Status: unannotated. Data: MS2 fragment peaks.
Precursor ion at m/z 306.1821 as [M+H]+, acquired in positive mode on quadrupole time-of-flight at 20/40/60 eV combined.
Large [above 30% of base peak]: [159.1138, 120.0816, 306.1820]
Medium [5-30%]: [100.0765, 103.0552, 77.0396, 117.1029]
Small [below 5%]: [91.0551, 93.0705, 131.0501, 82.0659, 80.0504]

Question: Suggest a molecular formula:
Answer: C16H23N3O3
Question: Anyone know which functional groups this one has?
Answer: amide; primary amine; benzene ring; morpholine
Question: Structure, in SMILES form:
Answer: CC(=O)NCC1CN(C(=O)C(N)Cc2ccccc2)CCO1
